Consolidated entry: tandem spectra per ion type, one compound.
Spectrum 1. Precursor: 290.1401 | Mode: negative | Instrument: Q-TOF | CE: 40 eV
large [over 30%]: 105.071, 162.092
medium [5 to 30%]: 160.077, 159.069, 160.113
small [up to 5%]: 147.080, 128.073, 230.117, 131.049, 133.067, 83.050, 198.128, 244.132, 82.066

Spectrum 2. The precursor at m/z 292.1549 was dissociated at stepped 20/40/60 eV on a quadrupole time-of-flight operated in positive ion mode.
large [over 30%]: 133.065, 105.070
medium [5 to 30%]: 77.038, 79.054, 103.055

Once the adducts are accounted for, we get 291.1474 from 290.1401 as [M-H]-; 291.1476 from 292.1549 as [M+H]+.
Which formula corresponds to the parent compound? C16H21NO4. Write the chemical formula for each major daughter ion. from the [M-H]- precursor, 162.092 C10H12NO-, 160.113 C11H14N-, 160.077 C10H10NO-, 159.069 C10H9NO-, 105.071 C8H9-. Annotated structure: Cc1ccc(C)c(C(=O)N(CC(=O)O)C2CCOCC2)c1.
